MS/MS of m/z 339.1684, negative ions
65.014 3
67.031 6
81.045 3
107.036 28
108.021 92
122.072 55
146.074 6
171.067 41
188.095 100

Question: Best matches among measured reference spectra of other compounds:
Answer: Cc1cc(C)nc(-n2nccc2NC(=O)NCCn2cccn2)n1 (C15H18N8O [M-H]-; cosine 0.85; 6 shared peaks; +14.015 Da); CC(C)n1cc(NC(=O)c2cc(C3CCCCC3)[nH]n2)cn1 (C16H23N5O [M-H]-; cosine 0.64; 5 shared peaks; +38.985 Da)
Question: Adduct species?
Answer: [M-H]-
Question: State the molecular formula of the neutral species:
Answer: C16H20N8O
Question: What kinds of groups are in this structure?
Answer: urea; imidazole; pyrazole; pyrimidine
Question: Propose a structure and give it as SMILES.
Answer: C(CNC(=O)Nc1ccnn1-c1nc(C)cc(C)n1)Cn1ccnc1
Question: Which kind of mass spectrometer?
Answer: Bruker timsTOF Pro 2
Question: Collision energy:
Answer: 40 eV
Question: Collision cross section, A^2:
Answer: 197.1
